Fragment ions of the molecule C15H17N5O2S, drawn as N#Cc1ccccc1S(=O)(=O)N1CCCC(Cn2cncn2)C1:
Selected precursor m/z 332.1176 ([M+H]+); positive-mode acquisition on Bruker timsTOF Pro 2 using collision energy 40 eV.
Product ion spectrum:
[165.9961=999 [C7H4NO2S+] 209.0384=782 [C9H9N2O2S+] 102.0343=356 [C7H4N+] 96.0813=293 [C6H10N+] 183.0229=277 195.0230=215 [C8H7N2O2S+] 263.0855=210 [C13H15N2O2S+] 130.0405=150 81.0705=108 [C6H9+] 82.0665=106 [C5H8N+] 150.0013=88 [C7H4NOS+] 332.1185=70 [C15H18N5O2S+] 168.0119=69 [C7H6NO2S+]]
